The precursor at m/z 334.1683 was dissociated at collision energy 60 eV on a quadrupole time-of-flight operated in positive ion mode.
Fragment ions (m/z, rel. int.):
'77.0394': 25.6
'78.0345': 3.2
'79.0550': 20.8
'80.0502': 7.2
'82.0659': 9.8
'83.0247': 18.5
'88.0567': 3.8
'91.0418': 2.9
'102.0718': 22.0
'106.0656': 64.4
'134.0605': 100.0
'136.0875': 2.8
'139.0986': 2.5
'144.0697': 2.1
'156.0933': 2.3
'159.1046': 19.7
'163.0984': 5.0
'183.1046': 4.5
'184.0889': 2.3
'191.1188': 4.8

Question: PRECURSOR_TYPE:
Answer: [M+H]+
Question: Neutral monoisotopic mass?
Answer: 333.1601
Question: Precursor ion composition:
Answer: C16H21FN5O2+
Question: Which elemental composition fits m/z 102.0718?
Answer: C5H9FN+
Question: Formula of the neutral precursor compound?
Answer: C16H20FN5O2
Question: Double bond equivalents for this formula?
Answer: 9
Question: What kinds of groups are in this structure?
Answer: amide, aniline nitrogen, pyridine, pyrrolidine
Question: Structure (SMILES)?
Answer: Cc1ccc(CC(=O)NCC2CC(F)CN2c2nnc(C)o2)cn1
